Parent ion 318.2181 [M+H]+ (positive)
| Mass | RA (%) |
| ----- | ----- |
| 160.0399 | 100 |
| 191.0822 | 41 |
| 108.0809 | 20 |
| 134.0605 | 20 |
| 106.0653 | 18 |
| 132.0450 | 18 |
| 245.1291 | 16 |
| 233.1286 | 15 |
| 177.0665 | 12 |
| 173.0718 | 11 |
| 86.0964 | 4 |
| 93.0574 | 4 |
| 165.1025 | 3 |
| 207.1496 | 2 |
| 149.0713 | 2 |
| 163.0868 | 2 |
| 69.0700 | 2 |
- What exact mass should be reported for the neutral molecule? 317.2103
- Candidate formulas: C11H27N9S (-0.6 ppm), C18H27N3O2 (+1.6 ppm), C15H31N3O2S (-9.1 ppm); 12 CHNOPSFCl formulas within 10 ppm
- What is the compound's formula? C18H27N3O2
- Note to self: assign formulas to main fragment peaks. 191.0822 C10H11N2O2+, 160.0399 C9H6NO2+, 108.0809 C7H10N+
- Substructures: amide; urea; benzene ring
- Write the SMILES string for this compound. Cc1ccc(NC(=O)NC2CCCC2)cc1C(=O)N(C)C(C)C
- MS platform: Bruker timsTOF Pro 2
- Which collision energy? 40 eV
- CCS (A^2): 185.7
